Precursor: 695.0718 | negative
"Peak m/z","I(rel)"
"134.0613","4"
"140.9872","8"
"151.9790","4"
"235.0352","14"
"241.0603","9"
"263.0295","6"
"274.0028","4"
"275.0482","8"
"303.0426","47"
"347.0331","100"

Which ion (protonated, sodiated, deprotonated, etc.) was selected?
[2M-H]-
Formula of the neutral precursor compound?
C13H11F3N2O4S
Can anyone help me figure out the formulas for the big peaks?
151.9790 C4HF3NS-, 134.0613 C8H8NO-
Can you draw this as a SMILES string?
CCC(NC(=O)c1cc(C(=O)O)co1)c1nc(C(F)(F)F)cs1
Instrument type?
Bruker timsTOF Pro 2
CE:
stepped 20/40/60 eV
Collision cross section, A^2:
261.9
